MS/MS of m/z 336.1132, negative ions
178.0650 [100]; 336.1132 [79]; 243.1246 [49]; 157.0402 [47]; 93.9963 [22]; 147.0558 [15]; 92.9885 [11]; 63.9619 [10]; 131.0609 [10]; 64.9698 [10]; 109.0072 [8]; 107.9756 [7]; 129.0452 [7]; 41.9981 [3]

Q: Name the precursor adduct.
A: [M-H]-
Q: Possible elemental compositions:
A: C14H19N5O3S (-1.1 ppm), C9H20ClN9OS (+1.4 ppm), C9H19F4N5O2S (+2.7 ppm), C14H17ClFN7 (-3.9 ppm); 28 CHNOPSFCl formulas within 5 ppm
Q: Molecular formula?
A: C14H19N5O3S
Q: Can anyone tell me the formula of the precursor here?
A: C14H18N5O3S-
Q: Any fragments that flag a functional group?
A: 41.9981 = cyanate
Q: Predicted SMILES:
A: c12cccnc1[nH]cc2CC(=O)N1CCN(S(=O)(=O)NC)CC1
Q: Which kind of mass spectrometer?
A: Orbitrap ID-X
Q: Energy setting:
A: NCE 20/30/60 merged
